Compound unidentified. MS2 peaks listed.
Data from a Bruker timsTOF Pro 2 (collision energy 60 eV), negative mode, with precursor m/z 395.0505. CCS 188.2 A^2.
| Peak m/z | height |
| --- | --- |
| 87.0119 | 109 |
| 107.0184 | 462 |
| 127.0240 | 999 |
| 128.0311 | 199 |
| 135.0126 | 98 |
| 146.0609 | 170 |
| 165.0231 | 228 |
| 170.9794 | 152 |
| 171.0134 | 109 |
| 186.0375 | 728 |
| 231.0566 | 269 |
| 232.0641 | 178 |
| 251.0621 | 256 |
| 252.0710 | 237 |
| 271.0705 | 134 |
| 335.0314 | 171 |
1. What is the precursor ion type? [M-H]-
2. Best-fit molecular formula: C17H14F2N2O5S
3. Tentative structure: COC(=O)c1cc(NS(=O)(=O)c2ccc3c(c2)CCC(=O)N3)c(F)cc1F
4. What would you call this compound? methyl 2,4-difluoro-5-(2-oxo-1,2,3,4-tetrahydroquinoline-6-sulfonamido)benzoate
